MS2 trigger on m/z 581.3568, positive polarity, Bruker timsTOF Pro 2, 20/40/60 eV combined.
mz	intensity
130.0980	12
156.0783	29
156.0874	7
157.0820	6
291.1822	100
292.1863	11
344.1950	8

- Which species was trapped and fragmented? [2M+H]+
- Elemental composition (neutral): C15H22N4O2
- Which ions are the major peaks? 291.1822 C15H23N4O2+, 156.0783 C6H10N3O2+, 130.0980 C5H12N3O+
- What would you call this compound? 3-[(methylcarbamoyl)amino]-N-[2-(3-methylphenyl)ethyl]azetidine-1-carboxamide
- Annotation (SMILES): CNC(=O)NC1CN(C(=O)NCCc2cccc(C)c2)C1
